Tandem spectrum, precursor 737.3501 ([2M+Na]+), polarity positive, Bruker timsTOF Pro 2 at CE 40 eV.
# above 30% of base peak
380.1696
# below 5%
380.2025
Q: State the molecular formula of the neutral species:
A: C18H23N5O3
